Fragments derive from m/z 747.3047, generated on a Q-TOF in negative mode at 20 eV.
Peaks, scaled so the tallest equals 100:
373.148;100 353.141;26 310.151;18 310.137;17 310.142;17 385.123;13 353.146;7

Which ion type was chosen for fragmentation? [2M-H]-. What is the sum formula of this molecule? C19H20F2N4O2. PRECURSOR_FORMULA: C38H39F4N8O4-. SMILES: CC(=O)N(C)c1ccc(NC(=O)NC2(c3c(F)cccc3F)CCC2)cn1. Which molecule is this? N-[5-({[1-(2,6-difluorophenyl)cyclobutyl]carbamoyl}amino)pyridin-2-yl]-N-methylacetamide.
